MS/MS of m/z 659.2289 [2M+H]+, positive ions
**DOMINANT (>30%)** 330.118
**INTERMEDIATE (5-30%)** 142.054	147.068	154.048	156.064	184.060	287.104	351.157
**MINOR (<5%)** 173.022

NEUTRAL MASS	329.1100
FORMULA	C13H14F3N5O2
FRAGMENTS	330.118 C13H15F3N5O2+, 154.048 C5H7F3NO+
RDBE	8
GROUPS	amide, alcohol, benzene ring, trifluoromethyl
SMILES	CN(CC(O)C(F)(F)F)C(=O)Cn1nnc(-c2ccccc2)n1
NAME	N-methyl-2-(5-phenyl-2H-1,2,3,4-tetrazol-2-yl)-N-(3,3,3-trifluoro-2-hydroxypropyl)acetamide
INSTRUMENT	Bruker timsTOF Pro 2
COLLISION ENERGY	stepped 20/40/60 eV
CCS	235.1
